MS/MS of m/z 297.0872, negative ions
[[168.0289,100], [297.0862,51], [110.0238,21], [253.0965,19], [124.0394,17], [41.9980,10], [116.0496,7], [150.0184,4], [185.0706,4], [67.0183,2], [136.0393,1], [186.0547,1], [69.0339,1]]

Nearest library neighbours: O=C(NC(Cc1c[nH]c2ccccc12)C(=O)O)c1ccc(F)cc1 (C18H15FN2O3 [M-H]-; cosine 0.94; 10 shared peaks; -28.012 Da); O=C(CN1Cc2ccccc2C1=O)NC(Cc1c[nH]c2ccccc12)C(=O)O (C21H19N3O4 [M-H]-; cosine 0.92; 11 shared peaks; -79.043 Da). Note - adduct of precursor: [M-H]-. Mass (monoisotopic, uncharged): 298.0954. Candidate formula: C16H14N2O4. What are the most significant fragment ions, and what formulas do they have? 253.0965 C15H13N2O2-, 168.0289 C7H6NO4-, 110.0238 C5H4NO2-. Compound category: Organic acids and derivatives > Carboxylic acids and derivatives > Amino acids, peptides, and analogues. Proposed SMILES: O=C(NC(Cc1c[nH]c2ccccc12)C(=O)O)c1ccco1. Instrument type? Orbitrap ID-X. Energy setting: NCE 20%.
